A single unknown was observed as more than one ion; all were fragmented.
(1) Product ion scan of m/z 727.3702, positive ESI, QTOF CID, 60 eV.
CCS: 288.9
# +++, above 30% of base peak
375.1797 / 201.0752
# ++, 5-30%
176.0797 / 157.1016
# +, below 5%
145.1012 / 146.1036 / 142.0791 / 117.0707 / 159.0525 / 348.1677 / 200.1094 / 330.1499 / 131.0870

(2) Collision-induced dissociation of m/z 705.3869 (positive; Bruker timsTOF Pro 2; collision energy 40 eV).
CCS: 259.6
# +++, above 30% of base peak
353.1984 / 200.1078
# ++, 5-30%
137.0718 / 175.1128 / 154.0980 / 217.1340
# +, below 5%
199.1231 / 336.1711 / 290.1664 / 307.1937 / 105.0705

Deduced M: 352.1905 from 727.3702 as [2M+Na]+, 352.1898 from 705.3869 as [2M+H]+.
{"formula": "C20H24N4O2", "fragments": "from the [2M+H]+ precursor, 353.1984 C20H25N4O2+; 217.1340 C13H17N2O+; 199.1231 C13H15N2+; 175.1128 C12H15O+; 137.0718 C7H9N2O+", "smiles": "Cc1ccc(C2(c3noc(-c4cc(C(C)C)[nH]n4)n3)CCOCC2)cc1"}
